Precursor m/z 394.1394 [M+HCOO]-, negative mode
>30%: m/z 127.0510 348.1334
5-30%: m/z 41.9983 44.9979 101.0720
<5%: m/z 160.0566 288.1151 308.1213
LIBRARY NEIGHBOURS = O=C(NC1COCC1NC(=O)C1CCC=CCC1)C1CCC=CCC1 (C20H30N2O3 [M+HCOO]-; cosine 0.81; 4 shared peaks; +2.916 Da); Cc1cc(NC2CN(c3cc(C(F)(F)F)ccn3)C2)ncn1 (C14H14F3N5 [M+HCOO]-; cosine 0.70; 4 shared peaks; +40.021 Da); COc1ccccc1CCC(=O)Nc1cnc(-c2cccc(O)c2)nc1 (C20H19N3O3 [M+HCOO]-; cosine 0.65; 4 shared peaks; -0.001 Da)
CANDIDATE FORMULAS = C15H19F4N3O2 (-0.4 ppm), C10H25FN3O7P (-0.6 ppm), C16H23N5S2 (+4.9 ppm); 34 CHNOPSFCl formulas within 5 ppm
FORMULA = C15H19F4N3O2
PRECURSOR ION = C16H20F4N3O4-
FRAGMENTS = 348.1334 C15H18F4N3O2-; 288.1151 C15H15FN3O2-; 160.0566 C10H7FN-; 127.0510 C5H7N2O2-; 101.0720 C4H9N2O-; 41.9983 CNO-
SMILES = CCNC(=O)CNC(=O)C(NCC(F)(F)F)c1ccc(F)cc1C
INSTRUMENT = Orbitrap ID-X
COLLISION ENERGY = NCE 15/20/60 merged
